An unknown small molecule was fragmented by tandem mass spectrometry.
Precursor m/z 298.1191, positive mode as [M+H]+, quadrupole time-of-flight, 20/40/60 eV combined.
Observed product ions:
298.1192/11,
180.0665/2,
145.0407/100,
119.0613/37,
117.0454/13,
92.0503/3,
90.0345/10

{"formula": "C16H15N3O3", "smiles": "COc1cc(NC(=O)c2cnn3ccccc23)cc(OC)c1"}
